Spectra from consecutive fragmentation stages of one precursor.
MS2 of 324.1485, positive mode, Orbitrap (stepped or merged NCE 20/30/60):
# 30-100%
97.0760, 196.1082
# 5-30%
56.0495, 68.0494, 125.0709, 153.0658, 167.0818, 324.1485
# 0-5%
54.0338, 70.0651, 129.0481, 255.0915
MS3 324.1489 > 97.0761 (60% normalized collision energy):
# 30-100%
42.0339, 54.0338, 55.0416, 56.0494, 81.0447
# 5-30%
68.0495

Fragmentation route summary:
C14H22N5O2S+ -(C9H13N3O2S)-> C5H9N2+
Determine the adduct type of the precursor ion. [M+H]+. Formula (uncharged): C14H21N5O2S. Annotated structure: CCN1C(=O)C2CN(Cc3nc(C(C)C)ns3)CCN2C1=O.
